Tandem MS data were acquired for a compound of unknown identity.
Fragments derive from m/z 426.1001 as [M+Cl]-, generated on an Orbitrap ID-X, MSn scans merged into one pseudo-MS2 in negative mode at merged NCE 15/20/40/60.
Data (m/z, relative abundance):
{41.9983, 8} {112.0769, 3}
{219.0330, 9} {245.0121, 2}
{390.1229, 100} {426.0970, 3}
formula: C19H22ClN3O4
smiles: COCC1(O)CCN(C(=O)Nc2ccnc(Oc3ccccc3Cl)c2)CC1
